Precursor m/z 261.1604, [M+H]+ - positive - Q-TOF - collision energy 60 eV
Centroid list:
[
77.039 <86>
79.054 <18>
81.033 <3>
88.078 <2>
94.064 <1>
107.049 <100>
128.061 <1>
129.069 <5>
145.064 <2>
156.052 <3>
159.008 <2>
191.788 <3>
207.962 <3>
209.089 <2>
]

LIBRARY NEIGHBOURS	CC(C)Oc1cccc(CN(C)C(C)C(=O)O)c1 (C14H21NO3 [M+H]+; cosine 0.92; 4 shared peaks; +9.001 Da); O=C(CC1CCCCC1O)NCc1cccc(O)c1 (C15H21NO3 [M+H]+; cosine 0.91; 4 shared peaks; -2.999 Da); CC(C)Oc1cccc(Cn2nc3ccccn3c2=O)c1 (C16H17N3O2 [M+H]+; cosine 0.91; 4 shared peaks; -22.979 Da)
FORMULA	C15H20N2O2
FRAGMENTS	107.049 C7H7O+; 81.033 C5H5O+; 79.054 C6H7+; 77.039 C6H5+
DIAGNOSTIC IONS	77.039 = phenyl
GROUPS	phenol; urea; benzene ring
SMILES	O=C(NC1CC1)N(Cc1cccc(O)c1)CC1CC1
